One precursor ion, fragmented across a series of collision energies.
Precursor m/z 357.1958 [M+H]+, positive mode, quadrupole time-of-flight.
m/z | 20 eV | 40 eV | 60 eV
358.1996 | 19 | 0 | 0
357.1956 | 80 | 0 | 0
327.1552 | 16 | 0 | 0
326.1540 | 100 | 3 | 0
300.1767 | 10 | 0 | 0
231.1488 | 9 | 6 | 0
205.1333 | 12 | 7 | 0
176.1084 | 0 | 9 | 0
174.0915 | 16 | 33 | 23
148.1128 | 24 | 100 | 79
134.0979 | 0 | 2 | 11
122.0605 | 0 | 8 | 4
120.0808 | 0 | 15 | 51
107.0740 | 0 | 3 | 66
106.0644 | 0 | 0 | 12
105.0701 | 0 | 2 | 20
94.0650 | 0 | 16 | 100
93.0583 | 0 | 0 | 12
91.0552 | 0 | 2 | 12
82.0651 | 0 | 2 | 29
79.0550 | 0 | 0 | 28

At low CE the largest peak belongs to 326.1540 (C15H24N3O3S+); by high CE, 94.0650 (C6H8N+) is largest.
1. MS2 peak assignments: 326.1540 C15H24N3O3S+, 300.1767 C14H26N3O2S+, 205.1333 C12H17N2O+, 174.0915 C11H12NO+, 148.1128 C10H14N+, 134.0979 C9H12N+, 120.0808 C8H10N+, 107.0740 C7H9N+
2. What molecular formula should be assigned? C16H28N4O3S
3. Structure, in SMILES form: CNC(=O)c1ccc(C2CCCCN2CCCNS(C)(=O)=O)n1C
4. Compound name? 5-[1-(3-methanesulfonamidopropyl)piperidin-2-yl]-N,1-dimethyl-1H-pyrrole-2-carboxamide
